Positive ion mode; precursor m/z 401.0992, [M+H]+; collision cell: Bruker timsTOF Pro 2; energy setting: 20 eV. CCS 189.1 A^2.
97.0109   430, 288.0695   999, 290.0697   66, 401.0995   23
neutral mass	400.0915
candidate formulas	C20H20N2O3S2 (+1.0 ppm), C11H19Cl2FN8O3 (-5.5 ppm), C18H19F2O6P (+8.0 ppm), C12H21FN4O6S2 (+8.2 ppm); 217 CHNOPSFCl formulas within 10 ppm
formula	C20H20N2O3S2
groups	amide; sulfonamide; benzene ring; thiophene
smiles	Cc1ccc(S(=O)(=O)NCc2ccccc2)cc1C(=O)NCc1cccs1
